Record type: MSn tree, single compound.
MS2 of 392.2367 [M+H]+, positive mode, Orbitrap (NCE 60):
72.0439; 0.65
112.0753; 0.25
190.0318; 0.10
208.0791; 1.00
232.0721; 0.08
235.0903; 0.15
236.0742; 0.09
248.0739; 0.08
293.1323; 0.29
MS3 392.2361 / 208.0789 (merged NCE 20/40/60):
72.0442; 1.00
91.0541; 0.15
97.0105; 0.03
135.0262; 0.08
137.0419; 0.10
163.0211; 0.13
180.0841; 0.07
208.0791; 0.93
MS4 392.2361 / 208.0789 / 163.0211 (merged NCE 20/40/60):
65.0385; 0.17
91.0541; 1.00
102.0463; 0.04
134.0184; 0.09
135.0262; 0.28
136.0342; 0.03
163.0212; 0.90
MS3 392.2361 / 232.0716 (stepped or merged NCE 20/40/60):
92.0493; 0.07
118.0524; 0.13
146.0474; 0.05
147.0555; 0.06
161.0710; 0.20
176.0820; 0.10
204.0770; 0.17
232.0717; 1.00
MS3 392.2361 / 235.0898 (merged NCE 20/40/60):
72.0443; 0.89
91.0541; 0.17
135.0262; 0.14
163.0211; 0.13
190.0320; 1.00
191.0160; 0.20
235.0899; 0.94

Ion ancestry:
C21H34N3O2S+, minus C10H20N2O gives C11H14NOS+, minus C2H7N gives C9H7OS+
C21H34N3O2S+, minus C9H19NO gives C12H15N2OS+
FORMULA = C21H33N3O2S
SMILES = CC1CCN(CCCNC(=O)C2CCc3sc(C(=O)N(C)C)cc3C2)CC1
NAME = N2,N2-DIMETHYL-N5-[3-(4-METHYLPIPERIDIN-1-YL)PROPYL]-4,5,6,7-TETRAHYDRO-1-BENZOTHIOPHENE-2,5-DICARBOXAMIDE
